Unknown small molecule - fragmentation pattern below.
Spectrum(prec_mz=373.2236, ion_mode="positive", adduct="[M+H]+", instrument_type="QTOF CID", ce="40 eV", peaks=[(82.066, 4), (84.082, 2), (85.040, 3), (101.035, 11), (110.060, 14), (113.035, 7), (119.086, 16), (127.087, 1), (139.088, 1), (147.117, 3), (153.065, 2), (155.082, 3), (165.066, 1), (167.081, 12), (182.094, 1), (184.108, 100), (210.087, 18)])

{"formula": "C20H28N4O3", "groups": "imide; urea; benzene ring; pyrrolidine", "smiles": "Cc1cc(C)cc(CC(C)NC(=O)N2CCC(CN3C(=O)CNC3=O)C2)c1"}
